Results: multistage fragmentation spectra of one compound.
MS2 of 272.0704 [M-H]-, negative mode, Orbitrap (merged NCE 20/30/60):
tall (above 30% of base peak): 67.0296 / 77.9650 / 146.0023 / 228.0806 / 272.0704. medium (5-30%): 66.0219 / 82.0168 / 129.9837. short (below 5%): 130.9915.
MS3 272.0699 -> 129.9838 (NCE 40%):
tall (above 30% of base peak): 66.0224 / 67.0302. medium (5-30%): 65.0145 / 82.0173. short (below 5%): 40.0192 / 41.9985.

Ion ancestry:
C10H14N3O4S- -(C7H12NO2)-> C3H2N2O2S-
Q: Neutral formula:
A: C10H15N3O4S
Q: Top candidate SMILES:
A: c1ncc(S(=O)(=O)N2CCC(CC)(C(=O)O)C2)[nH]1
